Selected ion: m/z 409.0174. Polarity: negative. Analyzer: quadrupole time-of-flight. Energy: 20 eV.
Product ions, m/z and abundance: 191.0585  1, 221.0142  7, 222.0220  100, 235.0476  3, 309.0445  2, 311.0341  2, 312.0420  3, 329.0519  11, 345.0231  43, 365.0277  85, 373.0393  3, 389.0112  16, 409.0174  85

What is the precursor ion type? [M-H]-
Which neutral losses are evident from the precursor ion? FH (hydrogen fluoride) to 389.0112; ClH (hydrogen chloride) to 373.0393; CO2 (carbon dioxide) to 365.0277
What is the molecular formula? C16H12ClFN4O4S
Structure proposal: c12nc(CCC(=O)O)c(O)nc1nc(SCc1c(F)cccc1Cl)[nH]c2=O
